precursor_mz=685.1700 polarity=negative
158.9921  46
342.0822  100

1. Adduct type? [2M-H]-
2. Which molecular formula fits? C15H18FNO5S
3. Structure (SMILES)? CC(CC(=O)N1CCCC1C(=O)O)S(=O)(=O)c1ccc(F)cc1
4. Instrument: Bruker timsTOF Pro 2
5. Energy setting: 20 eV
6. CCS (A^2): 236.8
